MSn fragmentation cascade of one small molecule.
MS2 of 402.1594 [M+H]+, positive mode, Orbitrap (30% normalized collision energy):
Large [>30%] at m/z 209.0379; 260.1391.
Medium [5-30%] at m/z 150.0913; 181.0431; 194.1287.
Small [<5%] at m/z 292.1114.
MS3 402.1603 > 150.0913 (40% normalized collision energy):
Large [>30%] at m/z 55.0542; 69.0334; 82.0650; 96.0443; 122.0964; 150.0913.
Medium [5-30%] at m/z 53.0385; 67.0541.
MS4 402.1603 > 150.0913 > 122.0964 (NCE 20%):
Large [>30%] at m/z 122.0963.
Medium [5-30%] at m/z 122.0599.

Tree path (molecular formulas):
C19H24N5O3S+ -(C10H12N4O2S)-> C9H12NO+ -(CO)-> C8H12N+
Q: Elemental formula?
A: C19H23N5O3S
Q: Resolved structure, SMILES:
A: Cc1ccc(OCC2CCN(C(=O)CC3CSc4ncc(C)c(=O)n43)C2)nn1
